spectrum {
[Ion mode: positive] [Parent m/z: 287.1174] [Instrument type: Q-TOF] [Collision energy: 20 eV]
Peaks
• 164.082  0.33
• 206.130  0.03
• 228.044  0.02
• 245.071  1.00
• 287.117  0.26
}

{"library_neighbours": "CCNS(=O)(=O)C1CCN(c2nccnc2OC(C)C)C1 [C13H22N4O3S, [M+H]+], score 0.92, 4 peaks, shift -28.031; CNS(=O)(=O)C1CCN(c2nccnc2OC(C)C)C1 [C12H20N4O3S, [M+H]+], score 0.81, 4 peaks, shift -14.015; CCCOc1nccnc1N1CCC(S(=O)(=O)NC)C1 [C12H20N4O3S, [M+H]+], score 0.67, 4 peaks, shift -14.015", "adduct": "[M+H]+", "neutral_mass": "286.1100", "candidate_formulas": "C12H24Cl2O3 (-0.4 ppm), C11H18N4O3S (+0.6 ppm), C8H19FN4O4S (-3.4 ppm), C10H23ClN2O3S (-5.8 ppm), C7H17F2N6O2P (-6.1 ppm); 35 CHNOPSFCl formulas within 10 ppm", "formula": "C11H18N4O3S", "smiles": "CC(C)Oc1nccnc1N1CCC(S(N)(=O)=O)C1"}
